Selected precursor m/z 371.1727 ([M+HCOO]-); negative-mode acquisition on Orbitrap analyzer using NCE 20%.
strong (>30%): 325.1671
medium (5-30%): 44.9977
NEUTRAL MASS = 326.1743
CANDIDATE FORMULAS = C9H24FN8O2P (+0.3 ppm), C18H22N4O2 (+0.7 ppm), C13H23ClN8 (+3.3 ppm); 17 CHNOPSFCl formulas within 5 ppm
FORMULA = C18H22N4O2
FRAGMENTS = 325.1671 C18H21N4O2-
GROUPS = amide; benzene ring; piperidine; pyrazole
SMILES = CC(=O)Nc1ccc(C(=O)N2CCCC(c3cnn(C)c3)C2)cc1
